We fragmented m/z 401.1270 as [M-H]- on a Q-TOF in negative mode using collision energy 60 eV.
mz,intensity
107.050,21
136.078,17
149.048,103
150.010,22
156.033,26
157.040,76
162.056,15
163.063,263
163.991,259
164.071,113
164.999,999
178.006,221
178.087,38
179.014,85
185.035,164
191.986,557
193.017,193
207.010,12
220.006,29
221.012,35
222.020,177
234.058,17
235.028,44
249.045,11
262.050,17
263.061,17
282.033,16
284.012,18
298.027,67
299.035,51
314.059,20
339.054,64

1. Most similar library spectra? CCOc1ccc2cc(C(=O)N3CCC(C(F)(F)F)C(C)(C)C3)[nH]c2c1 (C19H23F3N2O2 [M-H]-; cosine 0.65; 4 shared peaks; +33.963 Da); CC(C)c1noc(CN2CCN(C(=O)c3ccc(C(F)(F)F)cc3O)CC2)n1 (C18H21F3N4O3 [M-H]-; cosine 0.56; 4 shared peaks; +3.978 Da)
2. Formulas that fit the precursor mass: C21H23ClN2O4 (-0.9 ppm), C12H16F6N8O (-2.1 ppm), C14H28ClFN4O2S2 (+4.1 ppm), C9H20ClF5N8O2 (+6.2 ppm); 161 CHNOPSFCl formulas within 10 ppm
3. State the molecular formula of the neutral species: C21H23ClN2O4
4. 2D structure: COc1cc2c(C(=O)N(C)Cc3cc(OC)c(OC)cc3C)c[nH]c2cc1Cl
